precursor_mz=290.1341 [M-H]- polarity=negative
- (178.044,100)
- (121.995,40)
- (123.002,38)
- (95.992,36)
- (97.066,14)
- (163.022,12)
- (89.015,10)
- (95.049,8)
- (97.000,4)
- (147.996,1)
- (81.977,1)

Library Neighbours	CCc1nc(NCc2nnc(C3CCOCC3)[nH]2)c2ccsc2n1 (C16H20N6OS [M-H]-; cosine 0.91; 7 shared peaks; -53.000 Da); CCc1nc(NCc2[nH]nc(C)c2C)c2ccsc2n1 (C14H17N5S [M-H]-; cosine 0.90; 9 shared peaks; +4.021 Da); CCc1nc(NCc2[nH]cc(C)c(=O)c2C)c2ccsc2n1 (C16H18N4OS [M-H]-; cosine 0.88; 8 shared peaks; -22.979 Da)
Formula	C15H21N3OS
Precursor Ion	C15H20N3OS-
Fragments	178.044 C8H8N3S-; 97.066 C6H9O-; 95.049 C6H7O-
Groups	alcohol; thiophene; pyrimidine
Smiles	CCc1nc(NCC2(CO)CCCC2)c2ccsc2n1
Instrument	Bruker timsTOF Pro 2
Collision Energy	60 eV
Ccs	172.7
